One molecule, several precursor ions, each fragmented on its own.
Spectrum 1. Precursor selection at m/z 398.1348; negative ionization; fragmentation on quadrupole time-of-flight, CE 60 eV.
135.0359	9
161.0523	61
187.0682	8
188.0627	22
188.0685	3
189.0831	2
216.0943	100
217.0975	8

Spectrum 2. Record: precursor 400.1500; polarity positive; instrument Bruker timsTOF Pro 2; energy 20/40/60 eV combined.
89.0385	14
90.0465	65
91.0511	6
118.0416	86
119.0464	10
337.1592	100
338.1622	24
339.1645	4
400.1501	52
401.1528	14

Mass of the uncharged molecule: 399.1421 from 398.1348 as [M-H]-, 399.1427 from 400.1500 as [M+H]+.
Give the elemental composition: C21H22FN3O2S
Annotate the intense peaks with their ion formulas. from the [M+H]+ precursor, 337.1592 C20H20FN3O+, 89.0385 C7H5+
Write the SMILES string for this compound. c12nc(C3CCN(C(=O)c4cccc(CS(C)=O)c4)CC3)[nH]c1cccc2F
Identity: 4-fluoro-2-{1-[3-(methanesulfinylmethyl)benzoyl]piperidin-4-yl}-1H-1,3-benzodiazole
